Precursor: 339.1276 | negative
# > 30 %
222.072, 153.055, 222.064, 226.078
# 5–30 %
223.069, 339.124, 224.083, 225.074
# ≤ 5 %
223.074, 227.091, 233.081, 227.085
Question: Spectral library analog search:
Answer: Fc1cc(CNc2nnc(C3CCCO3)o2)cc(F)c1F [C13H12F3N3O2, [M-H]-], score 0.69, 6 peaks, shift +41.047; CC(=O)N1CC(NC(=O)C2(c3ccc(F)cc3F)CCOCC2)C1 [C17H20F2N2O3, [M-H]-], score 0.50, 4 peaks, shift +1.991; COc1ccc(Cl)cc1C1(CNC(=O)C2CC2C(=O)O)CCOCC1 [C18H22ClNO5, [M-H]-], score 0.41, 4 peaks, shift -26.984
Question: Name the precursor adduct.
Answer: [M-H]-
Question: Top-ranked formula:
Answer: C18H17FN4O2
Question: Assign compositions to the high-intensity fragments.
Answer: 226.078 C13H9FN3-, 224.083 C13H10N3O-, 153.055 C6H7N3O2-
Question: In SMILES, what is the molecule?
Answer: C1COC(c2nnc(NCc3ccc(-c4ccncc4)cc3F)o2)C1
Question: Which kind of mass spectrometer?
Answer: Bruker timsTOF Pro 2
Question: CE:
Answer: 20 eV
Question: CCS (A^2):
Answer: 191.4
